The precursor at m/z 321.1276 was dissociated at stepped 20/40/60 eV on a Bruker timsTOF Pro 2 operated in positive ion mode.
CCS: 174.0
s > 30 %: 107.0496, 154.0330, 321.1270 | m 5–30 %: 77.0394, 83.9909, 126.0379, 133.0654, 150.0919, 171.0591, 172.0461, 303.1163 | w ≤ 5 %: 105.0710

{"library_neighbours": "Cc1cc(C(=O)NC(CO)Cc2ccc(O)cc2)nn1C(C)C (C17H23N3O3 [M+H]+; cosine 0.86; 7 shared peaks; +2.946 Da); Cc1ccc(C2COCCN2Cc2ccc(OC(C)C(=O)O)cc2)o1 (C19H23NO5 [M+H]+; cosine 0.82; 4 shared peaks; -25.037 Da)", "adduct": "[M+H]+", "candidate_formulas": "C16H18ClFN4 (-0.2 ppm), C10H19F3N2O6 (+2.5 ppm), C16H20N2O3S (+2.7 ppm); 56 CHNOPSFCl formulas within 10 ppm", "formula": "C16H20N2O3S", "fragments": "303.1163 C16H19N2O2S+; 171.0591 C7H11N2OS+; 154.0330 C7H8NOS+; 107.0496 C7H7O+; 77.0394 C6H5+", "diagnostic_ions": "107.0496 = hydroxybenzyl; 77.0394 = phenyl", "smiles": "CC(C)c1nc(C(=O)NC(CO)Cc2ccc(O)cc2)cs1"}
